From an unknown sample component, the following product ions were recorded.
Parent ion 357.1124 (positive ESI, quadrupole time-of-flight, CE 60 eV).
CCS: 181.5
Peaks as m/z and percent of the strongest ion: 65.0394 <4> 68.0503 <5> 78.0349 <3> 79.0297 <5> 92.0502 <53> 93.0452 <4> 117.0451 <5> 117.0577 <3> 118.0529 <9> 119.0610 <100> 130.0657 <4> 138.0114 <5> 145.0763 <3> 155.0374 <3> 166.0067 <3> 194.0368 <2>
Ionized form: [M+H]+. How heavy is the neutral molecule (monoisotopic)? 356.1040. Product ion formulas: 119.0610 C7H7N2+; 118.0529 C7H6N2+; 92.0502 C6H6N+. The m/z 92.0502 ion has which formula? C6H6N+. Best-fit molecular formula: C18H17ClN4O2. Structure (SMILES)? O=C(Nc1cc(N2CCCC2=O)ccc1Cl)c1ccnc(C2CC2)n1.
